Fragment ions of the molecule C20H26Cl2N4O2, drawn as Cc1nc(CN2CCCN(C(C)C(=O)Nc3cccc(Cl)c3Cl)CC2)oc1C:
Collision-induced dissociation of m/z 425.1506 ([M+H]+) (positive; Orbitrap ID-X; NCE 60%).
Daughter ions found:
112.099 (999)[C6H12N2+]  110.060 (630)[C6H8NO+]  70.065 (606)[C4H8N+]  84.080 (338)[C5H10N+]  58.065 (321)[C3H8N+]  96.080 (260)[C6H10N+]  82.065 (225)[C5H8N+]  139.123 (190)[C8H15N2+]
